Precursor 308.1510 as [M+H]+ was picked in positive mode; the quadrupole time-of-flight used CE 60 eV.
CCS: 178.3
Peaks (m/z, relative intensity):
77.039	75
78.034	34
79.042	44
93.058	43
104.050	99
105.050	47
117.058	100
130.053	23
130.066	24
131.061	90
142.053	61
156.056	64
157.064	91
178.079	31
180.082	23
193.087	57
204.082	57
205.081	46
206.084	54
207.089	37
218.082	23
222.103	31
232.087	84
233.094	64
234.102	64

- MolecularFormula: C17H17N5O
- Name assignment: 3-methyl-1-{[1-phenyl-3-(pyridin-4-yl)-1H-pyrazol-4-yl]methyl}urea
- Translate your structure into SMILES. CNC(=O)NCc1cn(-c2ccccc2)nc1-c1ccncc1
